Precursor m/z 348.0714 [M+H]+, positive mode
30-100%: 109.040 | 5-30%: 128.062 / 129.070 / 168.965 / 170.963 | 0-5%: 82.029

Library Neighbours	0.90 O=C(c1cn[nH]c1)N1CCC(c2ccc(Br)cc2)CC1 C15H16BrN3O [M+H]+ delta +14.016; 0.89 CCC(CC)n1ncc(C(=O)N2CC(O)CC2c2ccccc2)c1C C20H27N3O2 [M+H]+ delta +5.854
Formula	C16H18BrN3O
Precursor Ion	C16H19BrN3O+
Smiles	Cn1cc(C(=O)N2CCC(c3ccccc3Br)CC2)cn1
Name	4-(2-bromophenyl)-1-(1-methyl-1H-pyrazole-4-carbonyl)piperidine
Instrument	Bruker timsTOF Pro 2
Collision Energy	60 eV
Ccs	175.8
